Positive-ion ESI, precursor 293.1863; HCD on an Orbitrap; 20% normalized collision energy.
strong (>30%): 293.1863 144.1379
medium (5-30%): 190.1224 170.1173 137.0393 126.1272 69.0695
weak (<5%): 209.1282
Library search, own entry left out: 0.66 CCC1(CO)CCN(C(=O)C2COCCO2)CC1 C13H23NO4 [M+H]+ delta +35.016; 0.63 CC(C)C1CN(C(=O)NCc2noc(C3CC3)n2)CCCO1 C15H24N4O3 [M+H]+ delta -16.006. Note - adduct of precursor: [M+H]+. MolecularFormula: C16H24N2O3. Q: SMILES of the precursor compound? CCC1(CO)CCN(C(=O)Nc2cccc(OC)c2)CC1.
